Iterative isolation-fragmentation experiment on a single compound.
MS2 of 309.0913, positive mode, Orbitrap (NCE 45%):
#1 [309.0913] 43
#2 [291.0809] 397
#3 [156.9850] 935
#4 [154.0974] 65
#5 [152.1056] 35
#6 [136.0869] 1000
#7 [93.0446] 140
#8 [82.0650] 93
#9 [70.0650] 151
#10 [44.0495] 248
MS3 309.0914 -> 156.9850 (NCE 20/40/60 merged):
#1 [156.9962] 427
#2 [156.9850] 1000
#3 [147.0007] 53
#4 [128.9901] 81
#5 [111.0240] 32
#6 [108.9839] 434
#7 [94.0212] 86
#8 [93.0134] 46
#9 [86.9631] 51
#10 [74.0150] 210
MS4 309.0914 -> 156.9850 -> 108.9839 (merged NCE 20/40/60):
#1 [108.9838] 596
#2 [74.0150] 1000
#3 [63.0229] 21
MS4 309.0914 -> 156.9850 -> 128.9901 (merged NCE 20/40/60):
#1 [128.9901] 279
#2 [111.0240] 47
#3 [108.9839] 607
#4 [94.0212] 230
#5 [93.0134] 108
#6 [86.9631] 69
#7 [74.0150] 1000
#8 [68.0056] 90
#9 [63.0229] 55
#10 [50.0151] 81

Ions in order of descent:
C14H15ClFN4O+ -(C7H12N4)-> C7H3ClFO+ -(CHFO)-> C6H2Cl+
C14H15ClFN4O+ -(C7H12N4)-> C7H3ClFO+ -(CO)-> C6H3ClF+
adduct: [M+H]+
formula: C14H14ClFN4O
smiles: CN(C)c1ccnc(CNC(=O)c2c(F)cccc2Cl)n1
